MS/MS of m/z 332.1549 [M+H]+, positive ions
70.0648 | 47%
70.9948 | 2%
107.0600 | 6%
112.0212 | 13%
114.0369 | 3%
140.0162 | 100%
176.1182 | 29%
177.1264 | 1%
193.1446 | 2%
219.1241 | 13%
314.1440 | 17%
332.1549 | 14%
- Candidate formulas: C12H24ClF2N3O3 (+0.6 ppm), C16H21N5OS (+2.8 ppm), C10H23F2N5O3S (-4.1 ppm), C14H23FN3O3P (+4.6 ppm); 22 CHNOPSFCl formulas within 5 ppm
- Formula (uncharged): C16H21N5OS
- What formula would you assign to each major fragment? 314.1440 C16H20N5S+; 219.1241 C11H15N4O+; 176.1182 C10H14N3+; 140.0162 C6H6NOS+; 112.0212 C5H6NS+; 107.0600 C6H7N2+; 70.0648 C4H8N+
- Diagnostic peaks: 70.0648 = pyrrolinium (proline/pyrrolidine immonium)
- Suggested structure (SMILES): Cc1cc(N2CCCC2)nc(CNC(=O)c2sc(C)nc2C)n1
- Instrument: Orbitrap ID-X
- Collision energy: NCE 45%
